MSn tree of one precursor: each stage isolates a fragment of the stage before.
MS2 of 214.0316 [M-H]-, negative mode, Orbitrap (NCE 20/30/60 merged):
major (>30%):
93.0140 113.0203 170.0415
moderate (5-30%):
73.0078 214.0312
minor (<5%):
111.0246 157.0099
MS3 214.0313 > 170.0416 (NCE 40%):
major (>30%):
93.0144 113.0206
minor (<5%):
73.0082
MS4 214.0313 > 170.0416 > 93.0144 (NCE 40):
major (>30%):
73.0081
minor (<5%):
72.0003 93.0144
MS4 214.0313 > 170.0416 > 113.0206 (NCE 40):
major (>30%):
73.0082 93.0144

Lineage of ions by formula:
C9H6F2NO3- -(CO2)-> C8H6F2NO- -(C2H4FNO)-> C6H2F-
C9H6F2NO3- -(CO2)-> C8H6F2NO- -(C2H3NO)-> C6H3F2-
What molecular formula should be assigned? C9H7F2NO3. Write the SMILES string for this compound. O=C(O)CNC(=O)c1cc(F)cc(F)c1.
